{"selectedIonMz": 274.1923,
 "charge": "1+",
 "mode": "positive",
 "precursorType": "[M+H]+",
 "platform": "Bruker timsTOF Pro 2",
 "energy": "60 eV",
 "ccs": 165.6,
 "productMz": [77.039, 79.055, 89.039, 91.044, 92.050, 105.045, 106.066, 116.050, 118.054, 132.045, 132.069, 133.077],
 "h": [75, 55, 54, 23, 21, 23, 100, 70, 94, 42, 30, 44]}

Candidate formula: C16H23N3O
Can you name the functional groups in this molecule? secondary amine, furan, pyrazole
Structure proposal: CCC1(CNCc2c[nH]nc2-c2ccc(C)o2)CCC1
